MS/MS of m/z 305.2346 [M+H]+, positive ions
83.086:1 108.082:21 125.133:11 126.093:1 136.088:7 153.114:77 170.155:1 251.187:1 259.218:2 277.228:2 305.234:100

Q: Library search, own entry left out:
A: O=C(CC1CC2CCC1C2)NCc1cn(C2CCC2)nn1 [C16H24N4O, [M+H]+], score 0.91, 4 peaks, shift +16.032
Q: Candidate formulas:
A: C14H29FN4O2 (-0.4 ppm), C16H33ClN2O (-2.7 ppm), C17H28N4O (+3.3 ppm), C16H32O5 (+7.7 ppm); 8 CHNOPSFCl formulas within 10 ppm
Q: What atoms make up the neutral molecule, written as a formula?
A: C17H28N4O
Q: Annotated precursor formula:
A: C17H29N4O+
Q: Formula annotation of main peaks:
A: 153.114 C7H13N4+; 136.088 C7H10N3+; 125.133 C9H17+; 108.082 C7H10N+
Q: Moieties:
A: amide
Q: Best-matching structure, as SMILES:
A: CC1CC(C(=O)NCc2cn(C3CCC3)nn2)CC(C)(C)C1
Q: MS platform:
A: Bruker timsTOF Pro 2
Q: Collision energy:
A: 20 eV
Q: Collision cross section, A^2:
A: 185.4
